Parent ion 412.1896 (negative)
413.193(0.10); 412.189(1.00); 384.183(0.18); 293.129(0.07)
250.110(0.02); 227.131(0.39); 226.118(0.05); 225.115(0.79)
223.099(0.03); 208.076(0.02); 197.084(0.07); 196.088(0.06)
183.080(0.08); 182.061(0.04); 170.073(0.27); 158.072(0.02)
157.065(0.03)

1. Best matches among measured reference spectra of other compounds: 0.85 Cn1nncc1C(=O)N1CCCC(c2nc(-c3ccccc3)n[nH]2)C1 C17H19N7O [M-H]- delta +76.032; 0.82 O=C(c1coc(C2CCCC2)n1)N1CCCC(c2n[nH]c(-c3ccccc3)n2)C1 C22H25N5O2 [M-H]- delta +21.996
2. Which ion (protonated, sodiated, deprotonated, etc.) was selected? [M-H]-
3. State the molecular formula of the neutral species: C23H23N7O
4. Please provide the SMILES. O=C(c1cn(Cc2ccccc2)nn1)N1CCCC(c2n[nH]c(-c3ccccc3)n2)C1
5. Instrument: Bruker timsTOF Pro 2
6. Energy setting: 20/40/60 eV combined
7. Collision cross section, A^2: 199.7
